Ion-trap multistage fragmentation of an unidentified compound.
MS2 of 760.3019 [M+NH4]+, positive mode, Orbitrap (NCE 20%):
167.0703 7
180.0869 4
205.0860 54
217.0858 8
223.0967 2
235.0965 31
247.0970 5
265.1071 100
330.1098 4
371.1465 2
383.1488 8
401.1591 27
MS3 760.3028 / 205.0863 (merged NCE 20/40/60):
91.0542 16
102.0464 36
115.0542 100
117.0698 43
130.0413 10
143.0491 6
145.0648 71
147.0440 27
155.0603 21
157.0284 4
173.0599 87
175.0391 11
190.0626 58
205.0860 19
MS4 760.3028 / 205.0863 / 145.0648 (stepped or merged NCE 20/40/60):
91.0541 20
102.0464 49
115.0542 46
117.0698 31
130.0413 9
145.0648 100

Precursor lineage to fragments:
C34H50NO18+, minus C22H37NO15 gives C12H13O3+, minus C2H4O2 gives C10H9O+
- Top-ranked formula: C34H46O18
- Canonical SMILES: COc1cc(C2OCC3C(c4cc(OC)c(OC5OC(CO)C(O)C(O)C5O)c(OC)c4)OCC23)cc(OC)c1OC1OC(CO)C(O)C(O)C1O
- Which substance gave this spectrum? Liriodendrin
- From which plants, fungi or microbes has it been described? Eleutherococcus senticosus, Viscum album and others
